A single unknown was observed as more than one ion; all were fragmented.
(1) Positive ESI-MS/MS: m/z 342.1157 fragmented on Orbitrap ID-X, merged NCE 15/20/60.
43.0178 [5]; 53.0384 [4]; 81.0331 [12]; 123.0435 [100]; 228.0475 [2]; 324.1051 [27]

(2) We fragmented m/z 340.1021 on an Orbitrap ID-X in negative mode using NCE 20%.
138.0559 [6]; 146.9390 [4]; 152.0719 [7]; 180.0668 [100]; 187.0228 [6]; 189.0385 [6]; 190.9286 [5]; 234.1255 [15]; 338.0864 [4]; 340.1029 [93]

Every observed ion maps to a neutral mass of 341.1084 from 342.1157 as [M+H]+, 341.1094 from 340.1021 as [M-H]-.
formula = C19H19NO3S
fragments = from the [M+H]+ precursor, 324.1051 C19H18NO2S+, 123.0435 C7H7O2+, 81.0331 C5H5O+, 53.0384 C4H5+, 43.0178 C2H3O+
smiles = Cc1cc(C(=O)NCC(O)c2ccc(-c3ccsc3)cc2)c(C)o1
